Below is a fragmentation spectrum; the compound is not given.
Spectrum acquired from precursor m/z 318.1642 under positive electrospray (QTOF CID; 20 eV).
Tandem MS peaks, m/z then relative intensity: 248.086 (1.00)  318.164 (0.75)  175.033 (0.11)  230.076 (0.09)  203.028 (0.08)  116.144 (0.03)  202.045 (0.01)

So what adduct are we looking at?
[M+H]+
PRECURSOR_FORMULA:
C17H24N3OS+
Neutral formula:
C17H23N3OS
Which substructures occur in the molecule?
amide; pyridine; thiazole
Enter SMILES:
c1ccc(-c2nc(CC(=O)N(CC)C(C)C(C)C)cs2)nc1
